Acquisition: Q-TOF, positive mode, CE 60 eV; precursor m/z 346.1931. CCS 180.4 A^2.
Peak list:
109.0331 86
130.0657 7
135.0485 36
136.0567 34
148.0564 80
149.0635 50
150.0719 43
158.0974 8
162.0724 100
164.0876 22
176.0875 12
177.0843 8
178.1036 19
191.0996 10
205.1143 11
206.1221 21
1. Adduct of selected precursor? [M+H]+
2. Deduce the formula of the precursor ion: C19H25FN3O2+
3. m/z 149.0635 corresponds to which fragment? C9H8FN+
4. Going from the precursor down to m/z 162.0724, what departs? C9H16N2O2
5. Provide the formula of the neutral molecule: C19H24FN3O2
6. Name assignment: N-{1-[5-fluoro-2-(4-methylpiperazin-1-yl)phenyl]ethyl}-3-methylfuran-2-carboxamide
7. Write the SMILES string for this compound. C(C)(NC(=O)c1occc1C)c1cc(F)ccc1N1CCN(C)CC1
